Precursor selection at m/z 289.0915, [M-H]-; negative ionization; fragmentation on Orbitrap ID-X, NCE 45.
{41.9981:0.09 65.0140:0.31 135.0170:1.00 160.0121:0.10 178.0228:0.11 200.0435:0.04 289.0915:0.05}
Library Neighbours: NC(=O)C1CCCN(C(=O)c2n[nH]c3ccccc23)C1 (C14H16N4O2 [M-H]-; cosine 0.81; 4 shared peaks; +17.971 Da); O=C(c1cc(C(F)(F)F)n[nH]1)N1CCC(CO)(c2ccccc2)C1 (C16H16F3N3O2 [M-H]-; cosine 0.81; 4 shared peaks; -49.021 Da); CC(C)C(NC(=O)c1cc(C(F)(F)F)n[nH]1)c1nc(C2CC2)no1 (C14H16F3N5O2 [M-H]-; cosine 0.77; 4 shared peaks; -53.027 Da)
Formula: C11H13F3N4O2
Precursor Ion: C11H12F3N4O2-
Fragments: 200.0435 C8H5F3N3-, 160.0121 C5HF3N3-, 135.0170 C4H2F3N2-, 65.0140 C3HN2-, 41.9981 CNO-
Groups: amide, piperidine, pyrazole, trifluoromethyl
Smiles: c1(C(F)(F)F)cc(C(=O)N2CCCC(C(N)=O)C2)n[nH]1
